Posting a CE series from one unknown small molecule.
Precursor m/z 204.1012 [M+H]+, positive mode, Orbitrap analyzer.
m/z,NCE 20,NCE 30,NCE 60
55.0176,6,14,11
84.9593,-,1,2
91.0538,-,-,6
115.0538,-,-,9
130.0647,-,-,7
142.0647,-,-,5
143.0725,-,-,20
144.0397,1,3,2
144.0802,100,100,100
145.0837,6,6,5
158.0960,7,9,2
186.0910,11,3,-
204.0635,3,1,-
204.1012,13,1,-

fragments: 186.0910 C12H12NO+; 144.0802 C10H10N+; 143.0725 C10H9N+; 55.0176 C3H3O+
formula: C12H13NO2
smiles: OC(=O)CCc1c[nH]c2c(C)cccc12
